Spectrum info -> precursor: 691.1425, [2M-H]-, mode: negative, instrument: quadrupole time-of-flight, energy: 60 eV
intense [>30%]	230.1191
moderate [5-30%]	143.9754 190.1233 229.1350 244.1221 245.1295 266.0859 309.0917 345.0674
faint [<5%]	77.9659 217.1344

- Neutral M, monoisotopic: 346.0754
- What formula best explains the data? C14H19ClN2O4S
- Report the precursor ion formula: C28H37Cl2N4O8S2-
- What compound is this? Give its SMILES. CC(NC(=O)c1cc(S(N)(=O)=O)c(Cl)o1)C1CC2CCC1C2
